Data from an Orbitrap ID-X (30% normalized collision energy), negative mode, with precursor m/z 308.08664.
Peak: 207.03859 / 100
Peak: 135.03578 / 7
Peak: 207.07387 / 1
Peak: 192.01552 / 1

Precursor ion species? [M-H]-. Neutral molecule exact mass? 309.0947. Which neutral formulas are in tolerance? C12H18F2NO4P (-0.8 ppm), C14H16FN3O2S (-2.6 ppm), C22H12FN (-4.7 ppm); 24 CHNOPSFCl formulas within 5 ppm. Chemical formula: C14H16FN3O2S. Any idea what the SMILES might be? COCCNC(=O)Cc1csc(Nc2ccc(F)cc2)n1.
